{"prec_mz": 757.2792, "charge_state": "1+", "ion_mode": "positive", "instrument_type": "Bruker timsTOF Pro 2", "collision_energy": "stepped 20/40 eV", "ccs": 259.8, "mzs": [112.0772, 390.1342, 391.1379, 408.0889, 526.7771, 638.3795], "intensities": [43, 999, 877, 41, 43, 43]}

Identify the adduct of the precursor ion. [2M+Na]+
Neutral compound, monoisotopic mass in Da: 367.1445
Assigned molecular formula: C19H18FN5O2
Determine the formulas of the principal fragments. 390.1342 C19H18FN5NaO2+
2D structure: O=C(CCn1nnc2ccccc2c1=O)Nc1ccc2c(c1F)CCNC2
